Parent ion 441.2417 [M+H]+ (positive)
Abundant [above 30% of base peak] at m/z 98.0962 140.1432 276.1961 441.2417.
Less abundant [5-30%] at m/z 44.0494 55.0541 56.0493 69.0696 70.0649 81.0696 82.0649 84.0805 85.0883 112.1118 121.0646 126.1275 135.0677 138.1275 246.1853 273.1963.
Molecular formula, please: C22H36N2O5S
Assigned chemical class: Carboxylic acids and derivatives / Amino acids, peptides, and analogues
Substructures: carboxylic acid; secondary amine; sulfonamide; benzene ring; piperidine
Output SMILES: CCCCS(=O)(=O)NC(Cc1ccc(OCCCCC2CCNCC2)cc1)C(=O)O
Can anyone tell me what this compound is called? tirofiban
Which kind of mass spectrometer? Orbitrap ID-X
Collision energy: NCE 20/60 merged
